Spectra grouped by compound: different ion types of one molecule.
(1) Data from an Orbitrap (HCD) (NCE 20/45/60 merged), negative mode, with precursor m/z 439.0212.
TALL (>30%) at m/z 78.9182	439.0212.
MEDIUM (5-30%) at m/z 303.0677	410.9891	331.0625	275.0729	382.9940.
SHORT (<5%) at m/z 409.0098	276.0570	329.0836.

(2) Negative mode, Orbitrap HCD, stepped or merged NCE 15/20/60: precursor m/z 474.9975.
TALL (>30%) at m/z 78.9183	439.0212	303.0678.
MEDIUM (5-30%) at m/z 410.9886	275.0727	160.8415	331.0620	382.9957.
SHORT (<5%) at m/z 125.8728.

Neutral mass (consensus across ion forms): 440.0285 from 439.0212 as [M-H]-, 440.0281 from 474.9975 as [M+Cl]-
1. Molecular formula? C20H14BrFN4O2
2. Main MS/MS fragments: from the [M-H]- precursor, 410.9891 C18H9BrFN4O2-, 409.0098 C19H11BrFN4O-, 331.0625 C18H8FN4O2-, 78.9182 Br-
3. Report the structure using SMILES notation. c1nc(Br)cn2c(Nc3ccc4c(c3)OCCO4)c(-c3ccc(F)cc3)nc12
